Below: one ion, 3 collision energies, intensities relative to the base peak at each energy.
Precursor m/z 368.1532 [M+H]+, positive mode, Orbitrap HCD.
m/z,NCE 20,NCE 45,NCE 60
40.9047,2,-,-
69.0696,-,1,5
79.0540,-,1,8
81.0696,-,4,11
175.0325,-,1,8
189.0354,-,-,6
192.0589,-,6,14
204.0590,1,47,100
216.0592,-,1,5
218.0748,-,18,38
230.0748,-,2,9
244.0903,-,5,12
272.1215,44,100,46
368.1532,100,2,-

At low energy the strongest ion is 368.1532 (C19H22N5OS+), but at high energy 204.0590 (C10H10N3S+) outgrows it.
Question: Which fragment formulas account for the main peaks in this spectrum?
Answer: 272.1215 C15H18N3S+, 244.0903 C13H14N3S+, 218.0748 C11H12N3S+, 204.0590 C10H10N3S+, 192.0589 C9H10N3S+, 81.0696 C6H9+
Question: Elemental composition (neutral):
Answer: C19H21N5OS
Question: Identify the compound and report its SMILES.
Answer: c1cnc(OCC2CCN(c3ncnc4sc5c(c34)CCC5)CC2)cn1
